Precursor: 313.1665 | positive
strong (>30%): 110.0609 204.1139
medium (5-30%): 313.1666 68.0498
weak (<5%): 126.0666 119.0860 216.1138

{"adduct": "[M+H]+", "candidate_formulas": "C8H22FN8O2P (+1.6 ppm), C14H21FN4O3 (-1.7 ppm), C17H20N4O2 (+1.9 ppm), C17H28OS2 (+3.4 ppm), C9H25ClN8S (-6.1 ppm); 32 CHNOPSFCl formulas within 10 ppm", "formula": "C17H20N4O2", "fragments": "204.1139 C11H14N3O+; 110.0609 C6H8NO+; 68.0498 C4H6N+", "smiles": "CCC(c1ccccc1)c1nnc(NCc2c(C)noc2C)o1", "instrument": "Bruker timsTOF Pro 2", "collision_energy": "20 eV", "ccs": "179.4"}
